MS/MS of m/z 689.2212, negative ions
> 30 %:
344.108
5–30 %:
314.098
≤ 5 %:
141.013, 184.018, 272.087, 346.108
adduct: [2M-H]-
neutral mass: 345.1147
formula: C17H19N3O3S
precursor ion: C34H37N6O6S2-
groups: amide; alcohol; benzene ring; pyrrolidine; thiazole
smiles: CC(=O)Nc1nc(C(=O)N2CCC(CO)(c3ccccc3)C2)cs1
name: N-{4-[3-(hydroxymethyl)-3-phenylpyrrolidine-1-carbonyl]-1,3-thiazol-2-yl}acetamide
instrument: Bruker timsTOF Pro 2
collision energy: stepped 20/40/60 eV
ccs: 237.5
